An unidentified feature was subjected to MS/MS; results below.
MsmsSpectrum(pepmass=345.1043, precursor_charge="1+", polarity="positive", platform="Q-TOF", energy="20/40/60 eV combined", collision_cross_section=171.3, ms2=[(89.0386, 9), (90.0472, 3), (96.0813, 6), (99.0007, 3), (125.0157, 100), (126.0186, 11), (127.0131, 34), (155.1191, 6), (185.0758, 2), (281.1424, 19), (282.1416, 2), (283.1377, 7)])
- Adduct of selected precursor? [M+H]+
- Molecular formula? C15H21ClN2O3S
- Which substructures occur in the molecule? amide, sulfonamide, benzene ring, piperidine, aryl chloride
- Name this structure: N-({1-[(2-chlorophenyl)methanesulfonyl]piperidin-4-yl}methyl)acetamide
- SMILES: CC(=O)NCC1CCN(S(=O)(=O)Cc2ccccc2Cl)CC1
